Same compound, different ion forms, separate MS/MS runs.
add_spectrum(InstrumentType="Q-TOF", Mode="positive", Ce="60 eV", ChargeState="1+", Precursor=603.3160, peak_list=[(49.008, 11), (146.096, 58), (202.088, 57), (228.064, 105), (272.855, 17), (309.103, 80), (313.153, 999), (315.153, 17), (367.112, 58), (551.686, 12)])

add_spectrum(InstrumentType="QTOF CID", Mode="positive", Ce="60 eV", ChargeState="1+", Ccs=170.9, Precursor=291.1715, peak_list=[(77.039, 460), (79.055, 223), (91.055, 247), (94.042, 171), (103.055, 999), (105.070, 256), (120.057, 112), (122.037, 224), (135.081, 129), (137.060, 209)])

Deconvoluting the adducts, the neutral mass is 290.1634 from 603.3160 as [2M+Na]+, 290.1642 from 291.1715 as [M+H]+.
formula	C16H22N2O3
fragments	from the [2M+Na]+ precursor, 313.153 C16H22N2NaO3+, 228.064 C11H11NNaO3+, 202.088 C12H12NO2+, 146.096 C10H12N+
smiles	COc1cccc2c1OCC(NC(=O)NC1CCCC1)C2
